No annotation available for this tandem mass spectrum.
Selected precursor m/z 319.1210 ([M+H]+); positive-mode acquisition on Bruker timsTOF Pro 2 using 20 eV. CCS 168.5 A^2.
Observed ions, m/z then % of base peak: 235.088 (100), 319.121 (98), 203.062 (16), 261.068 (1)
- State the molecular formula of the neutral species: C15H15FN4O3
- Structure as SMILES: COC1CC(c2nc(C)no2)N(c2nc3cc(F)ccc3o2)C1
